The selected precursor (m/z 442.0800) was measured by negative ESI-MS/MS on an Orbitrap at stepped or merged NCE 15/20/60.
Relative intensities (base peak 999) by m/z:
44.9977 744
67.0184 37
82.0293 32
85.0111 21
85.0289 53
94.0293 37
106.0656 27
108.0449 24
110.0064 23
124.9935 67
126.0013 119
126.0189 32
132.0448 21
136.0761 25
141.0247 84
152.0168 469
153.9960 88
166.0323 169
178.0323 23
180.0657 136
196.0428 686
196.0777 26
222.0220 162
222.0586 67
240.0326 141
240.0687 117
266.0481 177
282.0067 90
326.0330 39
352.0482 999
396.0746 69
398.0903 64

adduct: [M+HCOO]-
formula: C17H19NO8S
class: Organic acids and derivatives > Carboxylic acids and derivatives > Amino acids, peptides, and analogues
smiles: Cc1oc(=O)oc1COC(=O)C1=C(C2CCCO2)SC2C(C(C)O)C(=O)N12
name: Faropenem daloxate
